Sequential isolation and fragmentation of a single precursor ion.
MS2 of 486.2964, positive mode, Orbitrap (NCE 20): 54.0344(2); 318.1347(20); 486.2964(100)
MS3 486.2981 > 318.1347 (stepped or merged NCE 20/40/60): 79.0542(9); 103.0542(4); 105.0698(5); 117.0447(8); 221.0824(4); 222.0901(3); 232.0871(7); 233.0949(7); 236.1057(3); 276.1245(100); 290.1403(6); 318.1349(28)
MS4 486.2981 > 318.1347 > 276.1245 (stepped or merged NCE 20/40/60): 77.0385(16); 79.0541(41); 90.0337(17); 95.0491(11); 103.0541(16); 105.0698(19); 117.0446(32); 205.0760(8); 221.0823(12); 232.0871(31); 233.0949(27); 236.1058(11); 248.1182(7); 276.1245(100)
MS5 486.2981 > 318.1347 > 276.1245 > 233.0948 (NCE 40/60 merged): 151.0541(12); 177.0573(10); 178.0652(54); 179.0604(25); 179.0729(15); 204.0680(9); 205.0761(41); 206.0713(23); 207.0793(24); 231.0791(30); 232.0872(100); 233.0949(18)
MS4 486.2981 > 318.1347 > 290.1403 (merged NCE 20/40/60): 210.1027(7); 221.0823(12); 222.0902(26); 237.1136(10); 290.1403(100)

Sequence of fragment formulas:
C28H36N7O+ -(C10H20N2)-> C18H16N5O+ -(C2H2O)-> C16H14N5+ -(CH3N2)-> C15H11N3+
C28H36N7O+ -(C10H20N2)-> C18H16N5O+ -(CO)-> C17H16N5+
Question: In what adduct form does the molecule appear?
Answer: [M+H]+
Question: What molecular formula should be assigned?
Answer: C28H35N7O
Question: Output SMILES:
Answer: c12cc(-c3ccc(C)c(C)c3)nn1ccn1c(CCC(=O)N3CCN(C4CCCCC4)CC3)nnc21
